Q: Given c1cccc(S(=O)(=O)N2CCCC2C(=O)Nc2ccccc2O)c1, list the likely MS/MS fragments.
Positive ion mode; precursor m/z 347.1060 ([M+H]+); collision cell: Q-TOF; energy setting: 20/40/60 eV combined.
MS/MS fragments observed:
mz,intensity,formula
347.1062,3,C17H19N2O4S+
212.0563,6,
210.0592,100,C10H12NO2S+
141.0012,29,C6H5O2S+
77.0387,70,C6H5+
